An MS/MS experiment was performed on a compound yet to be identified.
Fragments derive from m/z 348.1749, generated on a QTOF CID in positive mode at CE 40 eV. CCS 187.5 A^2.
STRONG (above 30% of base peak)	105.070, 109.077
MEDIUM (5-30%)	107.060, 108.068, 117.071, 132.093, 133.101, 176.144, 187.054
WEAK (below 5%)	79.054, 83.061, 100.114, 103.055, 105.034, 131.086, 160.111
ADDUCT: [M+H]+
PRECURSOR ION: C18H26N3O2S+
FORMULA: C18H25N3O2S
GROUPS: tertiary amine, benzene ring, pyrazole
SMILES: c1(C2CS(=O)(=O)CCN2CCCc2ccc(C)cc2)cnn(C)c1
